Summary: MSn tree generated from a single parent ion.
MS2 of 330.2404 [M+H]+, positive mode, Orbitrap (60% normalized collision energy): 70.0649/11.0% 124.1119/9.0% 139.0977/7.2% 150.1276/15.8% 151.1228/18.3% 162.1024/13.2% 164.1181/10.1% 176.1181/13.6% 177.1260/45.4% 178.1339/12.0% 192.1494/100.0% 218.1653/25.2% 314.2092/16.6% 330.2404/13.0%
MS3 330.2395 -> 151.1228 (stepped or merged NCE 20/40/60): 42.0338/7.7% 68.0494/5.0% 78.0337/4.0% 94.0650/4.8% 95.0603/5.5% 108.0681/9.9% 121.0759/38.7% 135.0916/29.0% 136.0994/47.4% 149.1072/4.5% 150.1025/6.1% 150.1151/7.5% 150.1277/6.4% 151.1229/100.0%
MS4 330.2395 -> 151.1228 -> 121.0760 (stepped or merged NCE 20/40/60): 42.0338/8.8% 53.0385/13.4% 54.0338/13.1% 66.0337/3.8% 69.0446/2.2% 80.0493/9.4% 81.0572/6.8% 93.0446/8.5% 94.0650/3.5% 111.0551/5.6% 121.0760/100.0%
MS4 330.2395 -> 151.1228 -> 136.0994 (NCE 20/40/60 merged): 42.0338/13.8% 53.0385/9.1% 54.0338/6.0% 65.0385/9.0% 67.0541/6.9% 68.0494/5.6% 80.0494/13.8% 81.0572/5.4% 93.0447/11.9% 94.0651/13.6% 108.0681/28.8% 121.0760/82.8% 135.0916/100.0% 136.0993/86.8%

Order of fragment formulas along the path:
C17H28N7+ -(C8H13N5)-> C9H15N2+ -(C2H6)-> C7H9N2+
C17H28N7+ -(C8H13N5)-> C9H15N2+ -(CH3)-> C8H12N2+
formula	C17H27N7
smiles	Cc1nc(N2CCN(CCn3nccn3)CC2)cc(C(C)(C)C)n1
